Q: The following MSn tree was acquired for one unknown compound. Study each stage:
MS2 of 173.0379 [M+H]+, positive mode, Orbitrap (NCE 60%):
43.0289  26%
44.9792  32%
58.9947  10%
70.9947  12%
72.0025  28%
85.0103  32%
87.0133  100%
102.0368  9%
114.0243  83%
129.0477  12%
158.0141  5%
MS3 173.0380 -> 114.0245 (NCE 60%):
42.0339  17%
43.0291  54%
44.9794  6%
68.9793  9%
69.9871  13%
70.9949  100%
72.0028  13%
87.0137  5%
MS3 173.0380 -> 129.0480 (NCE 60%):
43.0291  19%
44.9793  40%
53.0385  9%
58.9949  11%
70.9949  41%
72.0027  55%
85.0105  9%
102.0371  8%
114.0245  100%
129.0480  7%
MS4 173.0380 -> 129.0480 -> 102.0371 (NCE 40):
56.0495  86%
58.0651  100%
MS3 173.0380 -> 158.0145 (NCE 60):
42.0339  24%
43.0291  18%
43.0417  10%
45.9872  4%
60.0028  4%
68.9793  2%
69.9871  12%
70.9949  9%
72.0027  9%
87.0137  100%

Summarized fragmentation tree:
C6H9N2O2S+ -(C2H3O2)-> C4H6N2S+
C6H9N2O2S+ -(CO2)-> C5H9N2S+ -(CHN)-> C4H8NS+
C6H9N2O2S+ -(CH3)-> C5H6N2O2S+
{"formula": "C6H8N2O2S", "smiles": "O=C(O)c1sc(N)nc1CC"}
